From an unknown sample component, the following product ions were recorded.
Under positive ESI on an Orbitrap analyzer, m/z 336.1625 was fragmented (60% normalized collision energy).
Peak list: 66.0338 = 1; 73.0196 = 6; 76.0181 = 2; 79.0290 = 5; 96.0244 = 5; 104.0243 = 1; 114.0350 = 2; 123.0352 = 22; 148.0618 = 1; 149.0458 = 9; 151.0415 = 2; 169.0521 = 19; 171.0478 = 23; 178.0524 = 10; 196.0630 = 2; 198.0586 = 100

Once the [M+H]+ adduct is accounted for, M = 336.1625 - 1.0073 = 335.1552 Da.
Note: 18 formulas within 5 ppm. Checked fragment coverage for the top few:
C16H19F2N5O -1.6 ppm, 100%
C12H26N5O2PS +2.2 ppm, 89%
C11H22FN7O2S +3.7 ppm, 88%
Consensus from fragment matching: C16H19F2N5O (-1.6 ppm error, RDBE 9).
Working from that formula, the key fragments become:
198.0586 C7H6F2N5+, loss of C9H14O
178.0524 C7H5FN5+, loss of C9H15FO
171.0478 C6H5F2N4+, loss of C10H15NO
Observed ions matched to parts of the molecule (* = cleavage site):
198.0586 *CN(*)c1ccc2nnc(C(F)F)n2n1
171.0478 *c1ccc2nnc(C(F)F)n2n1
Identified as FC(F)c1nnc2ccc(N3CC4(CCOCC4)C3C3CC3)nn12 (molecular formula C16H19F2N5O).
Stereo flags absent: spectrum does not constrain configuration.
